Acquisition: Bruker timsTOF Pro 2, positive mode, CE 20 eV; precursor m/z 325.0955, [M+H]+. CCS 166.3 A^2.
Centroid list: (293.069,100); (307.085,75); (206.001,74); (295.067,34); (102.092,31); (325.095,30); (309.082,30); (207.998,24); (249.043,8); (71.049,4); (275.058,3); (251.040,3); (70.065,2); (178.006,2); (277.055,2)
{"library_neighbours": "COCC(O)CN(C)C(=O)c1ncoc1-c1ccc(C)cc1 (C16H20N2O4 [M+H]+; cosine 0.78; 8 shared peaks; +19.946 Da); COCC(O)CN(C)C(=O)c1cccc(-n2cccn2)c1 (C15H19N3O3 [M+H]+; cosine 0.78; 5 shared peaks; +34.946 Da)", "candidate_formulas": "C15H17ClN2O4 (+1.7 ppm), C21H12N2O2 (-5.1 ppm), C12H14FN6O2P (-5.4 ppm), C8H11F3N8O3 (-7.4 ppm), C11H13ClN8O2 (+9.9 ppm); 73 CHNOPSFCl formulas within 10 ppm", "formula": "C15H17ClN2O4", "fragments": "307.085 C15H16ClN2O3+, 293.069 C14H14ClN2O3+, 206.001 C10H5ClNO2+", "smiles": "COCC(O)CN(C)C(=O)c1ncoc1-c1ccccc1Cl"}
